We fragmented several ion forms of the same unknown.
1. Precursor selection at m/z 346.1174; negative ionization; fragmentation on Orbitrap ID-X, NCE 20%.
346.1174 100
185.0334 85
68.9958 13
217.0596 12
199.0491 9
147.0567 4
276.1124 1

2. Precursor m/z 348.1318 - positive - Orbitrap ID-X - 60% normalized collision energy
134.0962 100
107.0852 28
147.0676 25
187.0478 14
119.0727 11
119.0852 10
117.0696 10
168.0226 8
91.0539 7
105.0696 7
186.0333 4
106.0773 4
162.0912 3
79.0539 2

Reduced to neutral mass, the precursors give 347.1247 from 346.1174 as [M-H]-, 347.1245 from 348.1318 as [M+H]+.
Formula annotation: C18H16F3N3O. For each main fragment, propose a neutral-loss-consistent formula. from the [M+H]+ precursor, 187.0478 C8H6F3N2+; 147.0676 C9H9NO+; 134.0962 C9H12N+; 119.0727 C8H9N+; 107.0852 C8H11+. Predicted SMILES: Cc1cc(C)cc(NC(=O)Cn2c(C(F)(F)F)nc3ccccc32)c1. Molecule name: N-(3,5-dimethylphenyl)-2-[2-(trifluoromethyl)-1H-benzimidazol-1-yl]acetamide.
